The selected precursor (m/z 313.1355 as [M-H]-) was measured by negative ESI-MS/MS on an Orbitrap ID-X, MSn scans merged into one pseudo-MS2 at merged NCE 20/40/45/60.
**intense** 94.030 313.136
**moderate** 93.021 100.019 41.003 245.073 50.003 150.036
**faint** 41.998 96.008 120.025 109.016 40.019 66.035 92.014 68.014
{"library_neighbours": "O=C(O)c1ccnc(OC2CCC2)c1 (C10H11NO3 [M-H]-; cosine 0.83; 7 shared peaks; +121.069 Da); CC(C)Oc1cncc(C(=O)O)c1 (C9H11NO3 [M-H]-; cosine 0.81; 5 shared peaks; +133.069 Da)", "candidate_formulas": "C18H19FN2O2 (-0.9 ppm), C12H27ClN2O3S (-1.0 ppm), C10H21ClF2N6O (-1.8 ppm), C19H23O2P (-2.5 ppm), C11H19FN8S (-3.1 ppm); 22 CHNOPSFCl formulas within 5 ppm", "formula": "C18H19FN2O2", "fragments": "100.019 C7H2N-; 94.030 C5H4NO-; 93.021 C5H3NO-", "groups": "amide; benzene ring; pyridine; aryl fluoride", "smiles": "O=C(NCc1ccc(F)cc1)c1ccnc(OC2CCCC2)c1"}
